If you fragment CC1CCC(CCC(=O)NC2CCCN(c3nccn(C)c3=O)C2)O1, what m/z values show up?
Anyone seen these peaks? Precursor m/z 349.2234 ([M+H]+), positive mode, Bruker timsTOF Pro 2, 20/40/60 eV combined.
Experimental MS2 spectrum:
mz,intensity,formula
349.224,100,C18H29N4O3+
192.114,72,C10H14N3O+
164.082,27,C8H10N3O+
138.067,23,C6H8N3O+
81.070,12,C6H9+
95.086,10,C7H11+
209.140,8,C10H17N4O+
123.081,7,C8H11O+
CCS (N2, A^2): 184.0
